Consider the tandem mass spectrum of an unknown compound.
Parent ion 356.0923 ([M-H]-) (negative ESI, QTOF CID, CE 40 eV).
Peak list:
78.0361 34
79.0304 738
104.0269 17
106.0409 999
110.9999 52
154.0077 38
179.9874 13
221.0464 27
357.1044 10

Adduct [M-H]- -> M = 356.0923 + 1.0073 = 357.0996 Da
Formula: C17H16ClN5O2, +0.9 ppm, RDBE 12 (one of 99 candidates at 10 ppm).
Formulas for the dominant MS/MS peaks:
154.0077 C7H5ClNO-, loss of C10H10N4O
110.9999 C6H4Cl-, loss of C11H11N5O2
106.0409 C5H4N3-, loss of C12H11ClN2O2
79.0304 C4H3N2-, loss of C13H12ClN3O2
78.0361 C5H4N-, loss of C12H11ClN4O2
Likely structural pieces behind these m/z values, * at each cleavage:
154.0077 *N(*)C(=O)c1ccc(Cl)cc1
110.9999 *c1ccc(Cl)cc1
106.0409 *c1ccnn1CC#N
79.0304 *Cn1nccc1*
Note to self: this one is N#CCn1nccc1C(=O)NC1CCN(C(=O)c2ccc(Cl)cc2)C1, C17H16ClN5O2.
Similar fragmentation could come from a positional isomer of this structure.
